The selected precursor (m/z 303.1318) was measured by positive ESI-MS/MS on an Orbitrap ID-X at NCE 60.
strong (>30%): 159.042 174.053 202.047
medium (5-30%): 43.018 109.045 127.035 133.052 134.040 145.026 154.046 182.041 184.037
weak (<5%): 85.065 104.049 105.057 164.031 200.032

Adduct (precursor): [M+H]+
Elemental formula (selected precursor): C14H18F3N2O2+
What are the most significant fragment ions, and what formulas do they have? 202.047 C9H7F3NO+; 184.037 C9H5F3N+; 174.053 C8H7F3N+; 159.042 C8H6F3+; 127.035 C7H5F2+
Note: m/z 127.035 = C7H5F2+
Empirical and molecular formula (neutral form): C14H17F3N2O2
What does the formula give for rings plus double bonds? 6
Does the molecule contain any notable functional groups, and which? amide; aniline nitrogen; benzene ring; trifluoromethyl
Assigned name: 2-(methylamino)-N-(3-methyloxolan-3-yl)-5-(trifluoromethyl)benzamide
Molecular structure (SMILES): C1COCC1(C)NC(=O)c1cc(C(F)(F)F)ccc1NC
